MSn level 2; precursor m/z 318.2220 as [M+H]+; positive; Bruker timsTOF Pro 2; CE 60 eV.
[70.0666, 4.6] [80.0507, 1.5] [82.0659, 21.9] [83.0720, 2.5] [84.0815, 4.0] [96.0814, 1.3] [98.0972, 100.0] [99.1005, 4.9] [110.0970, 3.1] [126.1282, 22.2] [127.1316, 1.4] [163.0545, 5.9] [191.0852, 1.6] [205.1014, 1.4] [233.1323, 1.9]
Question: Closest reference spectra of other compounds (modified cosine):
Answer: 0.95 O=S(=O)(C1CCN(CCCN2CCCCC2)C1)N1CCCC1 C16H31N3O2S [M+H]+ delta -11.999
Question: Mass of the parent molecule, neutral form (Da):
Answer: 317.2137
Question: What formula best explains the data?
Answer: C15H31N3O2S
Question: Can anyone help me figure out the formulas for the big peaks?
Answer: 126.1282 C8H16N+, 110.0970 C7H12N+, 98.0972 C6H12N+, 84.0815 C5H10N+, 82.0659 C5H8N+, 70.0666 C4H8N+
Question: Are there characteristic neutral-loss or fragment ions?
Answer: 84.0815 = tetrahydropyridinium (piperidine type), 70.0666 = pyrrolinium (proline/pyrrolidine immonium)
Question: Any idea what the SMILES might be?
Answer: CC(C)NS(=O)(=O)C1CCN(CCCN2CCCCC2)C1
